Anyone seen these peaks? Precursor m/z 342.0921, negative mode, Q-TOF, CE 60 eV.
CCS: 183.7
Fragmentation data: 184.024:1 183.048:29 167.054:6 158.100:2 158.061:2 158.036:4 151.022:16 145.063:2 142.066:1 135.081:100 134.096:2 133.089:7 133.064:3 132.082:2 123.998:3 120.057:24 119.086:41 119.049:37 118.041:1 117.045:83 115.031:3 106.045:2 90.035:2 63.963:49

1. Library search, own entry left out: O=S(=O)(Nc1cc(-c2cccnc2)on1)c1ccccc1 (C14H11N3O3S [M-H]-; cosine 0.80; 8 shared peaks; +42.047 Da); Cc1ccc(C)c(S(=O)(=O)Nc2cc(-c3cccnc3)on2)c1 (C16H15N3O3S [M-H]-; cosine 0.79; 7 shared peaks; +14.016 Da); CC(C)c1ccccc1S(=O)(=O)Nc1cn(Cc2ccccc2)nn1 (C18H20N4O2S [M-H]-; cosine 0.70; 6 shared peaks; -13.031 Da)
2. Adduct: [M-H]-
3. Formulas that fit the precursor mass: C17H17N3O3S (+0.9 ppm), C13H21F3NO2PS (+3.2 ppm), C18H10FN7 (+3.5 ppm), C11H20Cl2FN5O2 (+4.6 ppm); 77 CHNOPSFCl formulas within 10 ppm
4. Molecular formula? C17H17N3O3S
5. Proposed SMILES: CC(C)c1cccc(S(=O)(=O)Nc2cc(-c3cccnc3)on2)c1
